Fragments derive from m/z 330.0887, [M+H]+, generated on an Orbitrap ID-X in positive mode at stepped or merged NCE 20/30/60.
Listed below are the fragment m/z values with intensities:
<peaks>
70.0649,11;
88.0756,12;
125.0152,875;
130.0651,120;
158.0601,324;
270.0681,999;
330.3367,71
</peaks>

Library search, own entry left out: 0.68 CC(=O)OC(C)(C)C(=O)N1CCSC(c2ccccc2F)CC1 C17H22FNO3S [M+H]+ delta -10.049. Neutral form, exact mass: 329.0819. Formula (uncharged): C18H16ClNO3. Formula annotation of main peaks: 270.0681 C16H13ClNO+; 158.0601 C10H8NO+; 125.0152 C7H6Cl+. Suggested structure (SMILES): CC(=O)CC1(O)C(=O)N(Cc2ccccc2Cl)c2ccccc21. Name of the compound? 1-(2-chlorobenzyl)-3-hydroxy-3-(2-oxopropyl)-1,3-dihydro-2H-indol-2-one.
